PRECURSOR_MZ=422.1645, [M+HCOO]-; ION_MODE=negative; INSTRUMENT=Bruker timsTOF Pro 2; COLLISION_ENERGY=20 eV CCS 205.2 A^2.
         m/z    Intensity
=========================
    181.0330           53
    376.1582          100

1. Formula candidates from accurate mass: C20H27NO4S (+0.6 ppm), C13H21F6N5O (+3.4 ppm), C16H26F2N3O3P (-4.5 ppm), C11H26F3N7S2 (+5.2 ppm), C12H26ClF2N5O4 (+5.7 ppm); 76 CHNOPSFCl formulas within 10 ppm
2. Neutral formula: C20H27NO4S
3. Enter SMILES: O=C(NC1CCOC2(CCCCC2)C1)C1CCS(=O)(=O)c2ccccc21
